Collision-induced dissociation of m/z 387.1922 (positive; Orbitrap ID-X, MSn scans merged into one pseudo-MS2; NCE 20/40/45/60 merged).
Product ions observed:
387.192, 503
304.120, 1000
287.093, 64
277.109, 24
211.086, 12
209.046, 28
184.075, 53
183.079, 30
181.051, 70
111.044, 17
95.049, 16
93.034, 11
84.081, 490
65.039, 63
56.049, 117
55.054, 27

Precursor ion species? [M+H]+
Give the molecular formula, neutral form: C22H22N6O
Name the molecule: Btk inhibitor 1
Which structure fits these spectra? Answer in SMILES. c1cc(-c2nn(C3CCCNC3)c3ncnc(N)c23)ccc1Oc1ccccc1
